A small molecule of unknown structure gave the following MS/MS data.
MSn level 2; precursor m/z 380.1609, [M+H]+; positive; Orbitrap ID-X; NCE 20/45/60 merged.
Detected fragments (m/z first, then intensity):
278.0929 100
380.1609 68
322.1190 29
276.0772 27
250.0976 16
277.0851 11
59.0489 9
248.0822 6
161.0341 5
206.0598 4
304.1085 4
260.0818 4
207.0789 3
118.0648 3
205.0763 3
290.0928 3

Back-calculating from [M+H]+, 380.1609 - 1.0073 yields a neutral mass of 379.1536 Da.
The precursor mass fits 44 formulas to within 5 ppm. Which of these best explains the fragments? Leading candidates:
C21H21N3O4 +1.1 ppm, 100%
C11H19F2N9O4 +2.2 ppm, 96%
C13H25N5O6S +2.8 ppm, 99%
Formula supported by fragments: C21H21N3O4, +1.1 ppm, RDBE 13.
Major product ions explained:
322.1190 C18H16N3O3+, loss of C3H6O
304.1085 C18H14N3O2+, loss of C3H8O2
278.0929 C16H12N3O2+, loss of C5H10O2
276.0772 C16H10N3O2+, loss of C5H12O2
260.0818 C16H10N3O+, loss of C5H12O3
250.0976 C15H12N3O+, loss of C6H10O3
248.0822 C15H10N3O+, loss of C6H12O3
118.0648 C8H8N+, loss of C13H14N2O4
59.0489 C3H7O+, loss of C18H15N3O3
All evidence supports C21H21N3O4 with the connectivity C#Cc1cccc(Nc2ncnc3cc(OCCOC)c(OCCO)cc23)c1.
What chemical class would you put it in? Organoheterocyclic compounds > Diazanaphthalenes > Benzodiazines
